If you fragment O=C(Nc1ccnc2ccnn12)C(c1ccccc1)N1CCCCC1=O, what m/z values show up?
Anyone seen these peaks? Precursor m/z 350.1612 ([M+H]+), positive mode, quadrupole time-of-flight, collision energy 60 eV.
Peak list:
82.065;35[C5H8N+] 91.055;100[C7H7+] 104.049;13[C7H6N+] 115.055;7[C9H7+] 117.070;27[C9H9+] 128.062;6[C10H8+]
132.081;7[C9H10N+] 160.113;37[C11H14N+]
CCS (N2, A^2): 179.7
